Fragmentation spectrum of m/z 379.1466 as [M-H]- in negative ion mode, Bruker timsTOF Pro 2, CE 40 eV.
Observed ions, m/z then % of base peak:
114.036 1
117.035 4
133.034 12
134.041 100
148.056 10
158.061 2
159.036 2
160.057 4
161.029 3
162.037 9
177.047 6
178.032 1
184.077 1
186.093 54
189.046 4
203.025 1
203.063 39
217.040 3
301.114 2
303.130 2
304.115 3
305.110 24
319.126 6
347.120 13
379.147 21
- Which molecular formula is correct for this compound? C22H21FN2O3
- Suggested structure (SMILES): COC(=O)C1(c2ccccc2)CCN(C(=O)c2cc3c(F)cccc3[nH]2)CC1
